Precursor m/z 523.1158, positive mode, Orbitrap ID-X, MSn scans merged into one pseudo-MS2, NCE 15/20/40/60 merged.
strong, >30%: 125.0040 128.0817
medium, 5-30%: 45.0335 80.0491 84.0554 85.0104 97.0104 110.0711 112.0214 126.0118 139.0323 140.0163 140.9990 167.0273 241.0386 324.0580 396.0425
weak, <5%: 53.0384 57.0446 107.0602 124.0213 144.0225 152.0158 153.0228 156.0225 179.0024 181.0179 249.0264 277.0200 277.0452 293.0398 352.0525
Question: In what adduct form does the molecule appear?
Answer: [M+H]+
Question: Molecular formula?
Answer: C19H22N8O6S2
Question: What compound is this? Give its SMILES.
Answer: CON=C(C(=O)NC1C(=O)N2C(C(=O)O)=C(Cn3ccc(=N)n3CCO)CSC12)c1csc(N)n1
Question: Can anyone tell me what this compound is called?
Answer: cefoselisum
